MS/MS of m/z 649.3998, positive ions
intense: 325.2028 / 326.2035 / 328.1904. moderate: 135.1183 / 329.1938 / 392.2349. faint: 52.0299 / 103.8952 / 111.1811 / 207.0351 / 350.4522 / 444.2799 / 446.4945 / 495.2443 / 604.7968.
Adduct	[2M+H]+
Formula	C19H24N4O
Fragments	325.2028 C19H25N4O+; 135.1183 C10H15+
Groups	amide, nitrile, pyrimidine
Smiles	Cc1ncncc1C(=O)N(CCC#N)C12CC3CC(CC(C3)C1)C2
Instrument	Bruker timsTOF Pro 2
Collision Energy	stepped 20/40/60 eV
Ccs	259.1
